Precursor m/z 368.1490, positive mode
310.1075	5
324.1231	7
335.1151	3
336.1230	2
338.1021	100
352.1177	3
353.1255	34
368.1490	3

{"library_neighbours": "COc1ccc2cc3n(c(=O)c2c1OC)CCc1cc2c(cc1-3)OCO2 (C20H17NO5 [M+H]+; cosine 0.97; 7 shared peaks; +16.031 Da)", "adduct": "[M+H]+", "formula": "C21H21NO5", "fragments": "353.1255 C20H19NO5+; 338.1021 C19H16NO5+; 335.1151 C20H17NO4+; 324.1231 C19H18NO4+; 310.1075 C18H16NO4+", "rdbe": "12", "class": "Organoheterocyclic compounds / Isoquinolines and derivatives", "groups": "methoxy, benzene ring, pyridine", "smiles": "COc1cc2c(cc1OC)-c1cc3ccc(OC)c(OC)c3c(=O)n1CC2", "name": "Oxypalmatine", "main_family": "Menispermaceae", "instrument": "Orbitrap ID-X", "collision_energy": "45% (normalized)"}
